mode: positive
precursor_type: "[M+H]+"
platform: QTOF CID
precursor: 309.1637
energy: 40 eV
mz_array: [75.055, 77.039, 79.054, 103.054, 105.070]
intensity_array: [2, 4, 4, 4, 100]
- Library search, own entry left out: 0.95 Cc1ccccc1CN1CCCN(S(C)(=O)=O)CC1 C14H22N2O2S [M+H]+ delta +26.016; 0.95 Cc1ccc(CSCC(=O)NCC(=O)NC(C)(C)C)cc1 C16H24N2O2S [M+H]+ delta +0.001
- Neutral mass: 308.1558
- Candidate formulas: C16H24N2O2S (+1.9 ppm), C13H22F2N2O4 (+5.4 ppm), C17H25O3P (+7.4 ppm), C18H22F2O2 (-7.7 ppm); 28 CHNOPSFCl formulas within 10 ppm
- What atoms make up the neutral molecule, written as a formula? C16H24N2O2S
- Annotated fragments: 105.070 C8H9+; 103.054 C8H7+; 79.054 C6H7+; 77.039 C6H5+
- Which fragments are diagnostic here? 77.039 = phenyl
- Name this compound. N-tert-butyl-2-(2-{[(3-methylphenyl)methyl]sulfanyl}acetamido)acetamide
- Deduced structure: Cc1cccc(CSCC(=O)NCC(=O)NC(C)(C)C)c1
